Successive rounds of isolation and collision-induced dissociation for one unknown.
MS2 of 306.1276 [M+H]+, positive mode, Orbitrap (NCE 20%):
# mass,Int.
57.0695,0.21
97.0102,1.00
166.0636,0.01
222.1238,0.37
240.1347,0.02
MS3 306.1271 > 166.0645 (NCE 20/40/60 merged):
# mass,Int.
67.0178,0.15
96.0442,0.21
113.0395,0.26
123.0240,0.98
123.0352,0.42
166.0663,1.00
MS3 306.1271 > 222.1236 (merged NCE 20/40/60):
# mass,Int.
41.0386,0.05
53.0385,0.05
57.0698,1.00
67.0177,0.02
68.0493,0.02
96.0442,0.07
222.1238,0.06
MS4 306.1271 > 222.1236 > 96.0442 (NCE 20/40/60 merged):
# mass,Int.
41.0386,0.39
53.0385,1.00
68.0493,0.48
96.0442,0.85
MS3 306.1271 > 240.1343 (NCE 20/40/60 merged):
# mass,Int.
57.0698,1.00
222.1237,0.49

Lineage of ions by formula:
C15H20N3O2S+ -(C4H4S)-> C11H16N3O2+ -(C6H10N2O)-> C5H6NO+
Question: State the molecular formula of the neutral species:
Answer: C15H19N3O2S
Question: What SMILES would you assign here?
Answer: CC(C)(C)c1noc(C2CC(=O)N(Cc3cccs3)C2)n1
